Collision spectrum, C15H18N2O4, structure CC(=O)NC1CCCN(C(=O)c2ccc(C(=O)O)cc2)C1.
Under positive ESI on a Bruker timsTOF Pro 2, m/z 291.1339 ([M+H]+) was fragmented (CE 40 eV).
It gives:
high [above 30% of base peak]: 149.024
mid [5-30%]: 84.081, 121.029, 232.097
